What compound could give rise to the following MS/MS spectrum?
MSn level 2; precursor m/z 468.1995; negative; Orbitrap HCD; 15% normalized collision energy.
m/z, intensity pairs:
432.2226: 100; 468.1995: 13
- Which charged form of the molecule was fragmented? [M+Cl]-
- Exact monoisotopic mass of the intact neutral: 433.2300
- Formula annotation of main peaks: 432.2226 C25H30N5S-
- Neutral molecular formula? C25H31N5S
- Compound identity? 3-[4-METHYL-2-(4-METHYLPIPERAZIN-1-YL)QUINOLIN-6-YL]-1-[2-(3-METHYLPHENYL)ETHYL]THIOUREA
- SMILES: c1(C)cc(N2CCN(C)CC2)nc2ccc(NC(=S)NCCc3cccc(C)c3)cc12
